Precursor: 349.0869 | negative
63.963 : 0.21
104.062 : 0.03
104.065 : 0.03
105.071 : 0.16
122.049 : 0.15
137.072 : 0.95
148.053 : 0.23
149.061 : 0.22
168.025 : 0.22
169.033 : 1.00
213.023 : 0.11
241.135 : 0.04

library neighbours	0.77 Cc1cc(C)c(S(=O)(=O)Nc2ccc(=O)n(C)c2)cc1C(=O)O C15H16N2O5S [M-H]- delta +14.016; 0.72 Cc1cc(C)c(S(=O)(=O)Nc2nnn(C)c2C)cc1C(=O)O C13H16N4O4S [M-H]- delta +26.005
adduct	[M-H]-
candidate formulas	C13H20Cl2F4N2 (+0.6 ppm), C10H17F3N2O8 (+1.4 ppm), C16H18N2O5S (+1.5 ppm); 114 CHNOPSFCl formulas within 10 ppm
formula	C16H18N2O5S
fragments	169.033 C8H9O2S-, 168.025 C8H8O2S-, 149.061 C9H9O2-, 148.053 C9H8O2-, 137.072 C7H9N2O-
groups	carboxylic acid; sulfonamide; benzene ring; pyridine
smiles	Cc1cc(S(=O)(=O)Nc2c(C)ccn(C)c2=O)cc(C(=O)O)c1C
instrument	Bruker timsTOF Pro 2
collision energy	40 eV
ccs	172.1
